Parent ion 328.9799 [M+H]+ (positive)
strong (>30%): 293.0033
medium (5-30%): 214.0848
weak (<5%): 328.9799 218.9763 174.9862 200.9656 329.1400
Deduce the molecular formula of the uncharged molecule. C11H10BrClN4O
What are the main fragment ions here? 293.0033 C11H10BrN4O+, 214.0848 C11H10N4O+
What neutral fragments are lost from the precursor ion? ClH (hydrogen chloride) to 293.0033
Can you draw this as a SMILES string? Cc1c(Br)c(C(=O)Nc2cccnc2Cl)nn1C
Record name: 4-bromo-N-(2-chloro-3-pyridinyl)-1,5-dimethyl-1H-pyrazole-3-carboxamide
Instrument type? Orbitrap ID-X
Collision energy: NCE 30
